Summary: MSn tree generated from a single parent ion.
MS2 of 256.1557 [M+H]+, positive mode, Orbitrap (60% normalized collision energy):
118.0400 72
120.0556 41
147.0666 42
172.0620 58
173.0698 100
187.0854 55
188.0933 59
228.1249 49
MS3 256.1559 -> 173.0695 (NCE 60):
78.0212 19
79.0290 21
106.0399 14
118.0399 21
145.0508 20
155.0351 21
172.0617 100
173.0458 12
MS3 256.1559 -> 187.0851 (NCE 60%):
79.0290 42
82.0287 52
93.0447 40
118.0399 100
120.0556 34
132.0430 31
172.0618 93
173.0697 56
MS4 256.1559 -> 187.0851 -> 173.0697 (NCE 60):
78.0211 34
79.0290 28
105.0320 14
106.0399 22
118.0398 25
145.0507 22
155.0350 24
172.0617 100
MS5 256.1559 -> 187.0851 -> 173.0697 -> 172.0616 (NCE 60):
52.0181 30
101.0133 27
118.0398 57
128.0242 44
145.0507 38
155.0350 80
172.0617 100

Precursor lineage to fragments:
C14H18N5+ -(C6H11)-> C8H7N5+
C14H18N5+ -(C5H9)-> C9H9N5+ -(CH2)-> C8H7N5+ -(H)-> C8H6N5+
Formula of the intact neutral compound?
C14H17N5
Proposed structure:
n1(C)nc(C)c2cc(C#N)c(NCC3CCC3)nc21
